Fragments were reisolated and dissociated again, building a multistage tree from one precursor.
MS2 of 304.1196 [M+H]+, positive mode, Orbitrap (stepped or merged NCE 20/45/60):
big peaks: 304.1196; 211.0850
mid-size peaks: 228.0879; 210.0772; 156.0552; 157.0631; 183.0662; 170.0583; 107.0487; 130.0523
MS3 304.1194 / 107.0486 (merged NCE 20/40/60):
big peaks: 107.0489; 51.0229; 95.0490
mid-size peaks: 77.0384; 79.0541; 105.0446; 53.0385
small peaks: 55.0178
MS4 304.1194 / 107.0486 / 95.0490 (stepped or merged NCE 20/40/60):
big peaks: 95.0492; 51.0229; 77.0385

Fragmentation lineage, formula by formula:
C17H14N5O+, minus C10H7N5 gives C7H7O+, minus C gives C6H7O+
1. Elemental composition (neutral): C17H13N5O
2. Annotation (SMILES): c1ccc(OCc2nc3nccc(-c4cccnc4)n3n2)cc1
